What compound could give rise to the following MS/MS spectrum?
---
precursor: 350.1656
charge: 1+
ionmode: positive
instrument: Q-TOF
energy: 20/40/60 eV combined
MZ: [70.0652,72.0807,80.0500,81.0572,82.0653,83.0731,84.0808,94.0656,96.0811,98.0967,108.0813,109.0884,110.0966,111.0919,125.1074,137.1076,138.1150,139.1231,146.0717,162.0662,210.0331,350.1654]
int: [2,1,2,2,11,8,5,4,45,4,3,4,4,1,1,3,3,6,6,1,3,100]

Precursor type [M+H]+; M(neutral) = 350.1656 - 1.0073 = 349.1583 Da.
Formula: C16H23N5O2S, +3.1 ppm, RDBE 8 (one of 50 candidates at 10 ppm).
Peak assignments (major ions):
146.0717 C8H8N3+, loss of C8H16N2O2S
139.1231 C8H15N2+, loss of C8H9N3O2S
96.0811 C6H10N+, loss of C10H14N4O2S
83.0731 C5H9N+, loss of C11H15N4O2S
82.0653 C5H8N+, loss of C11H16N4O2S
Bond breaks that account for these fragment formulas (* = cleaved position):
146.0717 *c1cnc2c(c1)c(C)nn2C
139.1231 *N1CCCN2CCCC2C1
Assigned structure C1CCN2CCCN(S(=O)(=O)c3cnc4c(c3)c(C)nn4C)CC12; molecular formula C16H23N5O2S.
